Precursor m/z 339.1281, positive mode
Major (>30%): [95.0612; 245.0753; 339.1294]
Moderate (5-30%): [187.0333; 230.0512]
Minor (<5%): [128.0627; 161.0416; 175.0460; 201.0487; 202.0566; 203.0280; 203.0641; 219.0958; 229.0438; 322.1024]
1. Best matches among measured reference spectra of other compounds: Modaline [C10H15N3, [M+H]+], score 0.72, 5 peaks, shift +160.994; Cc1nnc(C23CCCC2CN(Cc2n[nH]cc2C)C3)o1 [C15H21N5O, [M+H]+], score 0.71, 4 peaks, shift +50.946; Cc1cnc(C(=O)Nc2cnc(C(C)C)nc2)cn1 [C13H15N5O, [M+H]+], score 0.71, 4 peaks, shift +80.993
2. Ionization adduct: [M+H]+
3. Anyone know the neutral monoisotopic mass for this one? 338.1201
4. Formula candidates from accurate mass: C15H25ClFO3P (-1.7 ppm), C18H18N4OS (+2.0 ppm), C10H22F3N2O5P (-3.0 ppm), C12H20F2N4O3S (-4.7 ppm); 69 CHNOPSFCl formulas within 10 ppm
5. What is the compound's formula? C18H18N4OS
6. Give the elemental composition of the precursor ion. C18H19N4OS+
7. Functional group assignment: amide; benzene ring; thiazole
8. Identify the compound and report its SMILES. Cc1nnccc1C(=O)Nc1nc(-c2ccccc2)c(C(C)C)s1
9. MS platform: Bruker timsTOF Pro 2
10. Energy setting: stepped 20/40/60 eV
11. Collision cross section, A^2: 188.7
